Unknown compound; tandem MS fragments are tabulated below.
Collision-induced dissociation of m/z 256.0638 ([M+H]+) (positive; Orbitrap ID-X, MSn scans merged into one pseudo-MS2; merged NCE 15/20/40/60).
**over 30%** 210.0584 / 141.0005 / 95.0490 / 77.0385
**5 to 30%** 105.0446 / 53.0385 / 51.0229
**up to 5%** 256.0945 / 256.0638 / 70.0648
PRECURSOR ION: C11H14NO4S+
FRAGMENTS: 210.0584 C10H12NO2S+; 141.0005 C6H5O2S+; 77.0385 C6H5+; 53.0385 C4H5+; 51.0229 C4H3+
NEUTRAL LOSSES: CH2O2 (formic acid (or H2O + CO)) to 210.0584
FORMULA: C11H13NO4S
CLASS: Carboxylic acids and derivatives
SMILES: O=C(O)C1CCCN1S(=O)(=O)c1ccccc1
